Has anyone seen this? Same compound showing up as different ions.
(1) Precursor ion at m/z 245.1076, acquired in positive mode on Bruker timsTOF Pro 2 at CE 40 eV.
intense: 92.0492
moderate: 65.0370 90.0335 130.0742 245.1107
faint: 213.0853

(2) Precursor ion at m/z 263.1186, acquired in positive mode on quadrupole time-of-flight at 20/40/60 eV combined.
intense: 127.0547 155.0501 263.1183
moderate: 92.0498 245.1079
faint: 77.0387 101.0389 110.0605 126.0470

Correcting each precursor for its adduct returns 262.1109 from 245.1076 as [M+H-H2O]+; 262.1113 from 263.1186 as [M+H]+.
Best-fit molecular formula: C17H14N2O
For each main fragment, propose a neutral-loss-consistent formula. from the [M+H]+ precursor, 245.1079 C17H13N2+, 155.0501 C11H7O+, 127.0547 C10H7+, 92.0498 C6H6N+, 77.0387 C6H5+
Any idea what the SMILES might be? Cc1cccnc1NC(=O)c1ccc2ccccc2c1
